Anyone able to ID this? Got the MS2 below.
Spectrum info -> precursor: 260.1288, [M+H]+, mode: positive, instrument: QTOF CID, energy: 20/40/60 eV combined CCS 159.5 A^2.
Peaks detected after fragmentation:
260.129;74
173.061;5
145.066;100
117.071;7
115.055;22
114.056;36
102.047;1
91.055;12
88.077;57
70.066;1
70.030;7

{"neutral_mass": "259.1208", "precursor_ion": "C15H18NO3+", "fragments": "145.066 C10H9O+, 115.055 C9H7+, 114.056 C5H8NO2+, 91.055 C7H7+, 88.077 C4H10NO+", "formula": "C15H17NO3", "rdbe": "8", "groups": "amide; benzene ring; morpholine; furan", "smiles": "Cc1ccc2c(CC(=O)N3CCOCC3)coc2c1"}
